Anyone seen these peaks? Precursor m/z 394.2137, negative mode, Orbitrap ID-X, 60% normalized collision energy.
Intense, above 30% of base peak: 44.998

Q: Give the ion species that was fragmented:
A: [M+HCOO]-
Q: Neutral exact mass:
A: 349.2154
Q: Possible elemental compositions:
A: C22H27N3O (+0.2 ppm), C14H28F5N3O (+0.7 ppm), C12H25F2N9O (+1.4 ppm), C15H24FN9 (+4.7 ppm), C21H32ClNO (-5.0 ppm); 12 CHNOPSFCl formulas within 5 ppm
Q: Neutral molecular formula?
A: C22H27N3O
Q: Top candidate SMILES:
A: CC(NC(=O)CC1CC2CCC(C1)N2)c1ccc(-c2ccncc2)cc1
